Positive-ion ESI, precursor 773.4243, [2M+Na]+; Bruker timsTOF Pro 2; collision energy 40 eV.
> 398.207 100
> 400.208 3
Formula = C20H29N3O4
Rdbe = 8
